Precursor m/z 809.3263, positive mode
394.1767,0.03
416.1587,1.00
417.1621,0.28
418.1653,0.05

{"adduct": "[2M+Na]+", "neutral_mass": "393.1689", "formula": "C22H23N3O4", "fragments": "416.1587 C22H23N3NaO4+", "instrument": "Bruker timsTOF Pro 2", "collision_energy": "20 eV", "ccs": "277.8"}
